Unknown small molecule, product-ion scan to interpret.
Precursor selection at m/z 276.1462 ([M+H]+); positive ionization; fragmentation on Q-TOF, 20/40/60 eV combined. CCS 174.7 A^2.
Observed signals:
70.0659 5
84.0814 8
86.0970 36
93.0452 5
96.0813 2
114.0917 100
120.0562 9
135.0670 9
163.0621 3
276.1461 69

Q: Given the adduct [M+H]+, what is the neutral mass? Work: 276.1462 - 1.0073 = 275.1389 Da.
Formula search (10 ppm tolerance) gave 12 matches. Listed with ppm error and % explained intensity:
C10H18FN5O3 -1.6 ppm, 95%
C13H17N5O2 +2.5 ppm, 100%
C11H22N3O3P -3.5 ppm, 95%
C12H22ClN3O2 -4.1 ppm, 92%
C12H21NO6 +7.4 ppm, 91%
Since C13H17N5O2 explains more fragment intensity than any rival, it was chosen (+2.5 ppm, RDBE 8).
Subformula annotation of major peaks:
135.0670 C6H7N4+, loss of C7H11NO2
120.0562 C6H6N3+, loss of C7H12N2O2
114.0917 C6H12NO+, loss of C7H6N4O
86.0970 C5H12N+, loss of C8H6N4O2
84.0814 C5H10N+, loss of C8H8N4O2
Fragment-to-structure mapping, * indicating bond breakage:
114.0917 *C1CN(C)CC(C)O1
86.0970 *CN(C)CC(*)C
84.0814 *CN(C)CC(*)C
Confirmed: Cc1cncnc1-c1noc(C2CN(C)CC(C)O2)n1 (C13H17N5O2).
